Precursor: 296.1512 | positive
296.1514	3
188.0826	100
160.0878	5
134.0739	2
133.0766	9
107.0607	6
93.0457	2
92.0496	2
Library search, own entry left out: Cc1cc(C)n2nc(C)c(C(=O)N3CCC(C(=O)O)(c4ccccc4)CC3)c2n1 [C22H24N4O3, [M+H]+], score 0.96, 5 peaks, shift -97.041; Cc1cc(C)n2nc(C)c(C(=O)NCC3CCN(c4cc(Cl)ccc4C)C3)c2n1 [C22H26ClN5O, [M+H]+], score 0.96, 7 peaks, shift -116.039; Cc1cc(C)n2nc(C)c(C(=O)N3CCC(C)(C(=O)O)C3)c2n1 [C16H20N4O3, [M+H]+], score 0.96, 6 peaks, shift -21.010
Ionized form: [M+H]+
What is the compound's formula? C16H17N5O
What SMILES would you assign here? c1(NC(=O)c2c(C)nn3c(C)cc(C)nc23)ccc(C)cn1
Which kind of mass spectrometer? Bruker timsTOF Pro 2
CE: 20/40/60 eV combined
Collision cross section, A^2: 168.0
